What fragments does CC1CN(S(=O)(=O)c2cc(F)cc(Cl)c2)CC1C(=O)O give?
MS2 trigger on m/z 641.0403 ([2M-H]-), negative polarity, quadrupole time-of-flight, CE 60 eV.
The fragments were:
strong (>30%): 276.0270
medium (5-30%): 192.9532 207.9643 212.0648
CCS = 224.1
